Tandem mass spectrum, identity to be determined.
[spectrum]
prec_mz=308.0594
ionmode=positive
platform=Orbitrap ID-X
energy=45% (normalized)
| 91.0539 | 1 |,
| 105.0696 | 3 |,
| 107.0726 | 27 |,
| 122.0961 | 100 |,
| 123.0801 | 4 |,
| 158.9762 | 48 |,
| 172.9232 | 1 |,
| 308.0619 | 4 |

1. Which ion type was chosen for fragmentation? [M+H]+
2. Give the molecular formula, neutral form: C16H15Cl2NO
3. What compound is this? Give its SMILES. Cc1ccc(C)c(NC(=O)Cc2c(Cl)cccc2Cl)c1
